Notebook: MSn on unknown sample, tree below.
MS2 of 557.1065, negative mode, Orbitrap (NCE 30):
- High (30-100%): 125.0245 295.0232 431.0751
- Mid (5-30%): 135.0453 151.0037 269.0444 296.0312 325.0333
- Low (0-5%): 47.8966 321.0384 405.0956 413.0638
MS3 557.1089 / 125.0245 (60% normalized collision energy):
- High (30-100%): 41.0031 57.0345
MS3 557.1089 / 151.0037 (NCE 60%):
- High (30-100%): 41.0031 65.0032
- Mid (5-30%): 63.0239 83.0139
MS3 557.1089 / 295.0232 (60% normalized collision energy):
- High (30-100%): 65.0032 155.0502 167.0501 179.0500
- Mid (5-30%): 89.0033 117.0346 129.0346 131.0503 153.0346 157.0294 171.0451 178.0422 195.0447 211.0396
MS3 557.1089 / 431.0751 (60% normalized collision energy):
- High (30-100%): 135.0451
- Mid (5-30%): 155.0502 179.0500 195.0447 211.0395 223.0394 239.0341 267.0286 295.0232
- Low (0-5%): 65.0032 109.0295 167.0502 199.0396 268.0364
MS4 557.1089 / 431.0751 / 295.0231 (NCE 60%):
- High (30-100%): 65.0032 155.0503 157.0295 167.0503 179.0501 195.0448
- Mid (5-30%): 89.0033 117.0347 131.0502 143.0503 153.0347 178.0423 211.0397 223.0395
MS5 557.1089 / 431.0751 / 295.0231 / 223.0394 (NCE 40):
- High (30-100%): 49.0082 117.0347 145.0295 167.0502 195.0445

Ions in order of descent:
C30H21O11-, minus C24H16O8 gives C6H5O3-
C30H21O11-, minus C23H18O7 gives C7H3O4-
C30H21O11-, minus C14H14O5 gives C16H7O6-
C30H21O11-, minus C6H6O3 gives C24H15O8-, minus C8H8O2 gives C16H7O6-, minus C2O3 gives C14H7O3-
{"adduct": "[M-H]-", "formula": "C30H22O11", "smiles": "O=C1CC(c2ccc(O)cc2)Oc2c1c(O)cc(O)c2C1C(=O)c2c(O)cc(O)cc2OC1c1ccc(O)c(O)c1"}
